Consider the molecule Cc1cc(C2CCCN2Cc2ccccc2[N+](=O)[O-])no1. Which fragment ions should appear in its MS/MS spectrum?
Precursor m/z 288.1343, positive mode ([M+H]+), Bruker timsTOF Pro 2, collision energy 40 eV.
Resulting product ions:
INTENSE [>30%]:
136.040 [C7H6NO2+] 78.046 [C6H6+]
MODERATE [5-30%]:
205.098 [C11H13N2O2+] 70.065 [C4H8N+]
FAINT [<5%]:
108.045 [C6H6NO+]
